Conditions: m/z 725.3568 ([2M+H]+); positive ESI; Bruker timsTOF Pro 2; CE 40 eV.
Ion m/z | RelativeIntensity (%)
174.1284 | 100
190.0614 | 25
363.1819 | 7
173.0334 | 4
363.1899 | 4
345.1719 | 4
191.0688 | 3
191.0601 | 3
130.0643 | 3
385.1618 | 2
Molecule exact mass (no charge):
362.1743
Formula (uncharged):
C21H22N4O2
Precursor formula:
C42H45N8O4+
Note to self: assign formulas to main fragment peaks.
363.1819 C21H23N4O2+, 345.1719 C21H21N4O+, 190.0614 C9H8N3O2+, 174.1284 C12H16N+, 173.0334 C9H5N2O2+
Groups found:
amide, aniline nitrogen, benzene ring, pyrrolidine
Suggested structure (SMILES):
CC(NC(=O)c1n[nH]c2ccccc2c1=O)c1cccc(N2CCCC2)c1
Name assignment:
4-oxo-N-{1-[3-(pyrrolidin-1-yl)phenyl]ethyl}-1,4-dihydrocinnoline-3-carboxamide
